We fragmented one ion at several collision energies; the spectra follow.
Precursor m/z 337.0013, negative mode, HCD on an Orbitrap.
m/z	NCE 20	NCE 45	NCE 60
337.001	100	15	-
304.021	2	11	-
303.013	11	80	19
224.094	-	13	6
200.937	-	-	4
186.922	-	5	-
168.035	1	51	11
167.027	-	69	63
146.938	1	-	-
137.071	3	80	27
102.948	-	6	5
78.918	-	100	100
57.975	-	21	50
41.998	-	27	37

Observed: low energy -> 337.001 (C14H14BrN2OS-) base peak; high energy -> 78.918 (Br-) base peak.
ADDUCT: [M-H]-
FRAGMENTS: 168.035 C7H8N2OS-, 167.027 C7H7N2OS-, 137.071 C7H9N2O-, 78.918 Br-, 41.998 CNO-
FORMULA: C14H15BrN2OS
SMILES: CCc1c(C)[nH]c(SCc2ccc(Br)cc2)nc1=O
